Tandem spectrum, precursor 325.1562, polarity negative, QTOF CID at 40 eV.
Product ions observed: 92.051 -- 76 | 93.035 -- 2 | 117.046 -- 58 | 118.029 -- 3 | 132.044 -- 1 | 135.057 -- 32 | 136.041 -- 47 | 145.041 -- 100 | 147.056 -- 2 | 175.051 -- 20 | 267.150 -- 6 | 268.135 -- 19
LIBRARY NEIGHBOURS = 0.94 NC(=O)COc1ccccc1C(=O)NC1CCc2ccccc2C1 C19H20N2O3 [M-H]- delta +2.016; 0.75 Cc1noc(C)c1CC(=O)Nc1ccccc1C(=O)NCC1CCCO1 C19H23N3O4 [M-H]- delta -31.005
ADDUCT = [M-H]-
CANDIDATE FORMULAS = C19H22N2O3 (+1.3 ppm), C9H20F2N8O3 (+2.6 ppm), C14H28FO5P (-7.2 ppm), C13H27ClN2O5 (+8.1 ppm); 39 CHNOPSFCl formulas within 10 ppm
FORMULA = C19H22N2O3
FRAGMENTS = 268.135 C17H18NO2-, 175.051 C9H7N2O2-, 145.041 C8H5N2O-, 136.041 C7H6NO2-, 92.051 C6H6N-
RDBE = 10
SMILES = CCC(CNC(=O)c1ccccc1OCC(N)=O)c1ccccc1
NAME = 2-(carbamoylmethoxy)-N-(2-phenylbutyl)benzamide
